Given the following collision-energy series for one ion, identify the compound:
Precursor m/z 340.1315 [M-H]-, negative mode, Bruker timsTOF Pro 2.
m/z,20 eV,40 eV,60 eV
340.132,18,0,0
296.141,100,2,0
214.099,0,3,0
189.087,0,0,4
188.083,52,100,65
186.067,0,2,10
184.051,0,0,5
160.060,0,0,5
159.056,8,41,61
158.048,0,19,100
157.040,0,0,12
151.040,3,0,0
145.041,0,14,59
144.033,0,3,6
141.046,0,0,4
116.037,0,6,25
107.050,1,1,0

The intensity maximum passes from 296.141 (C17H18N3O2-) at low energy to 158.048 (C9H6N2O-) at high energy.
1. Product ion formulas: 296.141 C17H18N3O2-, 188.083 C10H10N3O-, 186.067 C10H8N3O-, 159.056 C9H7N2O-, 158.048 C9H6N2O-, 157.040 C9H5N2O-, 145.041 C8H5N2O-
2. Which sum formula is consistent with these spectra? C18H19N3O4
3. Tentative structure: c1ccc2nc(CN(C)C(C)c3cc(C)c(C(=O)O)o3)[nH]c(=O)c2c1
